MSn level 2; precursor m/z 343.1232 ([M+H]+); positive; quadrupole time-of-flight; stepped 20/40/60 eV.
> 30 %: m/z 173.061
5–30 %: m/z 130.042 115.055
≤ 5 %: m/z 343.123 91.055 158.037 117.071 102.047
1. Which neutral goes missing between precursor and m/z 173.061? C6H10N4S
2. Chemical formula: C17H18N4O2S
3. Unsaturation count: 11
4. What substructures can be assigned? amide; aniline nitrogen; benzene ring; piperazine; furan
5. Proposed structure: CCc1ccc2occ(C(=O)N3CCN(c4ncns4)CC3)c2c1
6. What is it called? 1-(5-ethyl-1-benzofuran-3-carbonyl)-4-(1,2,4-thiadiazol-5-yl)piperazine
